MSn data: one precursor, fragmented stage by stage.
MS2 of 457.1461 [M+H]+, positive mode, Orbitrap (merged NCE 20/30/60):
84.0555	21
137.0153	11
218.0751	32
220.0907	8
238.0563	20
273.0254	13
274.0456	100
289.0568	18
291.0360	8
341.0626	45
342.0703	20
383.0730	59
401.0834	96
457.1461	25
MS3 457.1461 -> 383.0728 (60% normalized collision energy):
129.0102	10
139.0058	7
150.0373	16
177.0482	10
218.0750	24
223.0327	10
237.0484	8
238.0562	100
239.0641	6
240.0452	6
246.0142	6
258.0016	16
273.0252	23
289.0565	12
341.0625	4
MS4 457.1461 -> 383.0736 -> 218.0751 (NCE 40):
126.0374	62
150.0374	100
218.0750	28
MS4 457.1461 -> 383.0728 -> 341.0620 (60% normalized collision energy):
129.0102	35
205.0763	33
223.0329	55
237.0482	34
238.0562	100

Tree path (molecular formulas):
C23H26ClN4O2S+ -(C4H10O)-> C19H16ClN4OS+ -(C8H4ClNO)-> C11H12N3S+
C23H26ClN4O2S+ -(C4H10O)-> C19H16ClN4OS+ -(C2H2O)-> C17H14ClN4S+
FORMULA	C23H25ClN4O2S
SMILES	Cc1sc2c(c1C)C(c1ccc(Cl)cc1)=NC(CC(=O)OC(C)(C)C)c1nnc(C)n1-2
NAME	(-)-JQ1
